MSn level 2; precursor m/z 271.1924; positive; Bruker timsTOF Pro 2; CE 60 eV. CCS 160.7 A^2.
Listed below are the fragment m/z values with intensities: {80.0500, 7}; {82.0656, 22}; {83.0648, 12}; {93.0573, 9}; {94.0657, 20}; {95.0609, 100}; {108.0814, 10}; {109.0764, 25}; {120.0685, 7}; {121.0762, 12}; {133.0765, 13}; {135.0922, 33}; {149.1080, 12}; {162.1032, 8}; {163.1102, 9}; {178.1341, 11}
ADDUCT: [M+H]+
FORMULA: C16H22N4
SMILES: C(CN1CCCC(c2cc(C)[nH]n2)C1)c1ccccn1
